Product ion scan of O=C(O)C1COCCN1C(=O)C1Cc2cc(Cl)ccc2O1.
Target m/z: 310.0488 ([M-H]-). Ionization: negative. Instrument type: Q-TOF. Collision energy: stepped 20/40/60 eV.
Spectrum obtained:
* 86.0605 <7.2> <C4H8NO->
* 130.0517 <5.9> <C5H8NO3->
* 150.9958 <14.6> <C8H4ClO->
* 153.0110 <93.2> <C8H6ClO->
* 170.0461 <13.2> <C7H8NO4->
* 178.9904 <26.9> <C9H4ClO2->
* 197.0008 <100.0>
* 266.0586 <58.1> <C13H13ClNO3->
* 310.0488 <13.9> <C14H13ClNO5->
